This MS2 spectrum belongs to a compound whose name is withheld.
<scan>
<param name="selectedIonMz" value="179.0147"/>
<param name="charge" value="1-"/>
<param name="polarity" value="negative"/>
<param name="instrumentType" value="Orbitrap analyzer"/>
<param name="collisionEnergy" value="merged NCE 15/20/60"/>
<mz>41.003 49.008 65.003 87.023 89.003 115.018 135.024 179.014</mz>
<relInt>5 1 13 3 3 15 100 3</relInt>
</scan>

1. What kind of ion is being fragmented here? [M-H]-
2. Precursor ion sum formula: C9H4FO3-
3. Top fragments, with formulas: 135.024 C8H4FO-; 115.018 C8H3O-; 87.023 C7H3-
4. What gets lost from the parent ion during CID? CO2 (carbon dioxide) to 135.024
5. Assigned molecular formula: C9H5FO3
6. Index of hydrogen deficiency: 7
7. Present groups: carboxylic acid, benzene ring, furan, aryl fluoride
8. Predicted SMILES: c1c(C(=O)O)oc2c(F)cccc12
9. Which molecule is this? 7-Fluorobenzofuran-2-carboxylic acid
